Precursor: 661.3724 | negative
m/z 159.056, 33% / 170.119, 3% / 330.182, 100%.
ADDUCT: [2M-H]-
NEUTRAL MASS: 331.1896
FORMULA: C18H25N3O3
GROUPS: amide; benzene ring; imidazole
SMILES: CCC(OC1CCCC1)C(=O)NC(C)c1ccc2[nH]c(=O)[nH]c2c1
INSTRUMENT: Bruker timsTOF Pro 2
COLLISION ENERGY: stepped 20/40/60 eV
CCS: 259.9
